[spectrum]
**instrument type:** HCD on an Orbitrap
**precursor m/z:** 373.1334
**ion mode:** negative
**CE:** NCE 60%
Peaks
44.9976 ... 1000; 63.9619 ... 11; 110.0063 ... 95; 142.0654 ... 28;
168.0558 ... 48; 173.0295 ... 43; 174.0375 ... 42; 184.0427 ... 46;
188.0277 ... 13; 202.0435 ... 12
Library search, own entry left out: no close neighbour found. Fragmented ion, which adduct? [M+HCOO]-. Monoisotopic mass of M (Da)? 328.1358. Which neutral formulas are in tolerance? C14H18F2N4O3 (+1.5 ppm), C17H20N4OS (-1.8 ppm), C18H21N2O2P (+3.5 ppm), C13H23ClF2N2O3 (-4.1 ppm); 22 CHNOPSFCl formulas within 5 ppm. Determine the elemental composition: C17H20N4OS. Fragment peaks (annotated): 110.0063 C5H4NS-.
